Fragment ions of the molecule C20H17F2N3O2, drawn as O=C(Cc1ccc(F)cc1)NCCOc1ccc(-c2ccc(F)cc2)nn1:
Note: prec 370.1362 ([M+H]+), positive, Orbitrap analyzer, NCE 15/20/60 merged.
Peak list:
ProductMz & intensity & label \\
44.049 & 10 & C2H6N+ \\
109.045 & 46 & C7H6F+ \\
180.082 & 100 & C10H11FNO+ \\
191.062 & 6 & C10H8FN2O+ \\
